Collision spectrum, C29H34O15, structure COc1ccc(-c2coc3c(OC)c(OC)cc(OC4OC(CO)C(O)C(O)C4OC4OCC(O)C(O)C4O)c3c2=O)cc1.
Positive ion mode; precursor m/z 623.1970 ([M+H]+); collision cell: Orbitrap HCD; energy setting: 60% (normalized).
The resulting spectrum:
+++ [30-100%]: 296.068 [C17H12O5+] / 299.056
++ [5-30%]: 240.078 / 268.073 [C16H12O4+] / 271.060 / 295.061 [C17H11O5+] / 314.079 [C17H14O6+] / 329.102 [C18H17O6+]
